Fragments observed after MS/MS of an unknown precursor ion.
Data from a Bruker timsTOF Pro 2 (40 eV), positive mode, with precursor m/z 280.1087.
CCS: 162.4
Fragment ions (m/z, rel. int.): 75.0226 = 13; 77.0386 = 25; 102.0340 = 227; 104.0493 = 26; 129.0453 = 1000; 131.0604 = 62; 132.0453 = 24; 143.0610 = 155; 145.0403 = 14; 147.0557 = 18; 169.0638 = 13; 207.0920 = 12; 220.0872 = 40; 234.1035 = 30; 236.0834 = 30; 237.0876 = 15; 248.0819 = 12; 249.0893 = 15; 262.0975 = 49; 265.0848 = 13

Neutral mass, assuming [M+H]+: 280.1087 - 1.0073 = 279.1014 Da.
Within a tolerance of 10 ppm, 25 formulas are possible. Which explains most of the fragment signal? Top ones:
C13H14FN3O3 -1.8 ppm, 99%
C16H13N3O2 +2.3 ppm, 99%
C9H10FN9O +7.8 ppm, 98%
Result: C16H13N3O2 (+2.3 ppm, RDBE 12). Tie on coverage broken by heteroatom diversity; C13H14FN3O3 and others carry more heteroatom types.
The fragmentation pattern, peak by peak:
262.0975 C16H12N3O+, loss of water (H2O)
220.0872 C14H10N3+, loss of C2H4O2
131.0604 C8H7N2+, loss of C8H7NO2
129.0453 C8H5N2+, loss of C8H9NO2
102.0340 C7H4N+, loss of C9H10N2O2
Substructures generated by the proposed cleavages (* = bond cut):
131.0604 *c1cnc2ccccc2n1
129.0453 *c1cnc2ccccc2n1
Note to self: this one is COc1ccccc1NC(=O)c1cnc2ccccc2n1, C16H13N3O2.
